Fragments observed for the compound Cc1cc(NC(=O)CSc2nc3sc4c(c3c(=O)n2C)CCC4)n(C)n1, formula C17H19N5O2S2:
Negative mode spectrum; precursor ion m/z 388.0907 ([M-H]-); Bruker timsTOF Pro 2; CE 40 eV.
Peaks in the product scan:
#1 237.017[100] C10H9N2OS2-
#2 314.108[35]
#3 221.039[14]
#4 162.026[8] C8H6N2S-
#5 179.995[6]
#6 205.044[3] C10H9N2OS-
#7 148.023[3]
CCS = 213.8
